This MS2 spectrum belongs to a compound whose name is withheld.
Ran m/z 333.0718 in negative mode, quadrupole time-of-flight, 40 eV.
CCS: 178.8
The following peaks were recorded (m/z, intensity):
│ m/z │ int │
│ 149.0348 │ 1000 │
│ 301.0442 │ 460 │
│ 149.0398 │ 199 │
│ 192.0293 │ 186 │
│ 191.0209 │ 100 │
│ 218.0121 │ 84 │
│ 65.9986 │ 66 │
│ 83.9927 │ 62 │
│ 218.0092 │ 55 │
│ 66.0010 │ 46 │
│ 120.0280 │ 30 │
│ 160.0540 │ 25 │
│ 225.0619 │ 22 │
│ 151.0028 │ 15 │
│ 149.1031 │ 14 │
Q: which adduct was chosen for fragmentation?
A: [M-H]-
Q: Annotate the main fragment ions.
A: 301.0442 C15H10FN2O2S-; 192.0293 C10H7FNS-; 191.0209 C10H6FNS-
Q: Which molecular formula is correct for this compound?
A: C16H15FN2O3S
Q: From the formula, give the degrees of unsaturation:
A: 10
Q: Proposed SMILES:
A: COC(=O)C1(NC(=O)Cc2nc(-c3ccc(F)cc3)cs2)CC1
